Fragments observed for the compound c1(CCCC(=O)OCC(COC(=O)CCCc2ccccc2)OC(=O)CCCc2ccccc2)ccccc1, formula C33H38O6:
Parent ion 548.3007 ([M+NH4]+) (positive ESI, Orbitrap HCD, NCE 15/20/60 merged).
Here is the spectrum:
91.0541=100% 147.0804=91% 129.0699=57% 367.1907=47% 119.0853=5% 117.0698=4%
105.0697=4% 128.0619=3% 221.1175=2%
